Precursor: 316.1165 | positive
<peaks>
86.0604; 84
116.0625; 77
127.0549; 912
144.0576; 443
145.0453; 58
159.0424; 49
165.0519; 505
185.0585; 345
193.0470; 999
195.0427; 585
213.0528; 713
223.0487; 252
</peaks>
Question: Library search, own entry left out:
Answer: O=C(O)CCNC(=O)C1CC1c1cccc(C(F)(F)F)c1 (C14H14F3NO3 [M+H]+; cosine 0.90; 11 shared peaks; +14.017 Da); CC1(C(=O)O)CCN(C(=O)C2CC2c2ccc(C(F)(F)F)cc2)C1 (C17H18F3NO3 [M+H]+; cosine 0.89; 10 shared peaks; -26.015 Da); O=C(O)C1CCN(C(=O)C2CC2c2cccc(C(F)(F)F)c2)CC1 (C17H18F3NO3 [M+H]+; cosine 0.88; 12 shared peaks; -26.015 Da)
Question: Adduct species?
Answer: [M+H]+
Question: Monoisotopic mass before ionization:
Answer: 315.1082
Question: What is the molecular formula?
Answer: C15H16F3NO3
Question: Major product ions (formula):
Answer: 213.0528 C11H8F3O+; 195.0427 C11H6F3+; 185.0585 C10H8F3+
Question: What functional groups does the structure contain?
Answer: carboxylic acid, amide, benzene ring, trifluoromethyl
Question: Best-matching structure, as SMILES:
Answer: CC(CNC(=O)C1CC1c1ccc(C(F)(F)F)cc1)C(=O)O
Question: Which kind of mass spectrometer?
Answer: Bruker timsTOF Pro 2
Question: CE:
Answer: 40 eV
Question: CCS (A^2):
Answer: 176.9
